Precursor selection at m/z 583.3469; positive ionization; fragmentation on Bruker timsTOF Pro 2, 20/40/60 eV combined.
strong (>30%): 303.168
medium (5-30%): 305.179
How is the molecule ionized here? [2M+Na]+
Molecular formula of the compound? C15H24N2O3
Can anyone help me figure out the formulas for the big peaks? 303.168 C15H24N2NaO3+
